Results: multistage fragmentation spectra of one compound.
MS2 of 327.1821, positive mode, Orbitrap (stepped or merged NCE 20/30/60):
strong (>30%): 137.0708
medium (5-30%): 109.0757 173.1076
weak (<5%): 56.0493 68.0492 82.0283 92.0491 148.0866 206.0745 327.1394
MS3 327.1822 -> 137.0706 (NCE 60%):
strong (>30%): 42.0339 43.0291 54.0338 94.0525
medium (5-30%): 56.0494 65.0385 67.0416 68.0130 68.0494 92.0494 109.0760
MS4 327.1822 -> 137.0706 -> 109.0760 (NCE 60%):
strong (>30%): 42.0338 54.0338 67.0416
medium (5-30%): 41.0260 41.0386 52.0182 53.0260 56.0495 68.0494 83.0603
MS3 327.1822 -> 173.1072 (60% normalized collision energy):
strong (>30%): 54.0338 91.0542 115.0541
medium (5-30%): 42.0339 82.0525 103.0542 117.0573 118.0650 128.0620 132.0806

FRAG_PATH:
C18H23N4O2+ -(C11H14N2O)-> C7H9N2O+ -(CO)-> C6H9N2+
C18H23N4O2+ -(C7H10N2O2)-> C11H13N2+
adduct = [M+H]+
formula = C18H22N4O2
name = rac-3-ethyl-1-methyl-N-[(2R,3S)-6-oxo-2-phenylpiperidin-3-yl]-1H-pyrazole-4-carboxamide
smiles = CCc1nn(C)cc1C(=O)NC1CCC(=O)NC1c1ccccc1
